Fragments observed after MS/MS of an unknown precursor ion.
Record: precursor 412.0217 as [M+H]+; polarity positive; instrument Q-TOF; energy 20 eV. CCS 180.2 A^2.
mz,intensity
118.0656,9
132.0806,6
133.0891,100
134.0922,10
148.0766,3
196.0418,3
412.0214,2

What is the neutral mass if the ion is [M+H]+? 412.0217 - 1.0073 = 411.0144 Da.
The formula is C17H18BrNO4S (+1.1 ppm, RDBE 9).
Sub-formulas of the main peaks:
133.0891 C9H11N+, loss of C8H8BrO4S
132.0806 C9H10N+, loss of C8H9BrO4S
118.0656 C8H8N+, loss of C9H11BrO4S
Which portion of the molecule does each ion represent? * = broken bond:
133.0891 *N1c2ccccc2CC1C
132.0806 *N1c2ccccc2CC1C
118.0656 *C1Cc2ccccc2N1*
Final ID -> c1ccc2c(c1)N(S(=O)(=O)c1cc(OC)c(Br)cc1OC)C(C)C2 | C17H18BrNO4S
